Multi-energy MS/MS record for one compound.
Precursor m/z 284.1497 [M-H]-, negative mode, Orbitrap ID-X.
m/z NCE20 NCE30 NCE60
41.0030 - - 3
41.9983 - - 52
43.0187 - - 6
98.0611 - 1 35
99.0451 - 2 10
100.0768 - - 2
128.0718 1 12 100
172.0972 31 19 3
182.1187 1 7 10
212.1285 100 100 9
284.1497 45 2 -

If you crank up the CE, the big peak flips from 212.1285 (C11H18NO3-) to 128.0718 (C6H10NO2-).
1. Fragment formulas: 212.1285 C11H18NO3-, 182.1187 C10H16NO2-, 172.0972 C8H14NO3-, 128.0718 C6H10NO2-, 99.0451 C5H7O2-, 98.0611 C5H8NO-, 41.9983 CNO-
2. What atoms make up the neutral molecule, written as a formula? C14H23NO5
3. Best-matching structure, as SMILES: O=C(O)CCN(CC1CCCO1)C(=O)C1CCCOC1
